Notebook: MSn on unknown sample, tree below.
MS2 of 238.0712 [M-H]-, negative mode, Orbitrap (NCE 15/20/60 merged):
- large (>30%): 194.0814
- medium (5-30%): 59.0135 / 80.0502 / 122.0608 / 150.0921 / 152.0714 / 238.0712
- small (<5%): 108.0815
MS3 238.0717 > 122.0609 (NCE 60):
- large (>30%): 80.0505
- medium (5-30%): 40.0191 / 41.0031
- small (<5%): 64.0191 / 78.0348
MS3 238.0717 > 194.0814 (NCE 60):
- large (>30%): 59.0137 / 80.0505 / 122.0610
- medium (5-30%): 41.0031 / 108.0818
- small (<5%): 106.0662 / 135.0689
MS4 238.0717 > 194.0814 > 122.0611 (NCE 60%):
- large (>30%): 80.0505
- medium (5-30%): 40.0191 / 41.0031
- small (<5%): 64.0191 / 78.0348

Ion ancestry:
C11H12NO5- -(C4H4O4)-> C7H8NO-
C11H12NO5- -(CO2)-> C10H12NO3- -(C3H4O2)-> C7H8NO-
Formula: C11H13NO5
Smiles: c1(CCC(=O)O)c[nH]c(C(C)=O)c1CC(=O)O
